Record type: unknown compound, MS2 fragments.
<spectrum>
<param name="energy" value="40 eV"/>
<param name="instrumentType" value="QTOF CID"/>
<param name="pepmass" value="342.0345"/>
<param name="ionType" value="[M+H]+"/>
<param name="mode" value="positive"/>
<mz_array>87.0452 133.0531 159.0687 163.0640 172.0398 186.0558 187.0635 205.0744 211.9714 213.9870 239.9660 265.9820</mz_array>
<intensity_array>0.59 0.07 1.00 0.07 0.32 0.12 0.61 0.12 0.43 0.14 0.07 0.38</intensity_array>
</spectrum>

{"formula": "C14H16BrNO4", "smiles": "O=C(CC1OCCCO1)N1CCOc2ccc(Br)cc21"}
